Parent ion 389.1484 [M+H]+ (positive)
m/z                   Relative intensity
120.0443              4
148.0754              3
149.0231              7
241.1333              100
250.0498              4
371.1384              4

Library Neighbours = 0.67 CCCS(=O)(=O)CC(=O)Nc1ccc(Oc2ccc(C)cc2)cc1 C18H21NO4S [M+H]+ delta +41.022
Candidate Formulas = C9H22F5N6O3P (0.0 ppm), C23H20N2O4 (-3.0 ppm), C18H23ClF6 (+4.8 ppm), C13H23F3N4O4S (+4.9 ppm); 66 CHNOPSFCl formulas within 5 ppm
Formula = C23H20N2O4
Fragments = 371.1384 C23H19N2O3+, 250.0498 C15H8NO3+, 241.1333 C15H17N2O+, 149.0231 C8H5O3+, 120.0443 C7H6NO+
Neutral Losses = H2O (water) to 371.1384
Smiles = CCN(C(=O)c1cccc(NC(=O)c2ccccc2C(=O)O)c1)c1ccccc1
Name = 2-({3-[(ETHYLANILINO)CARBONYL]ANILINO}CARBONYL)-BENZOIC ACID
Instrument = Orbitrap ID-X
Collision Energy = NCE 20
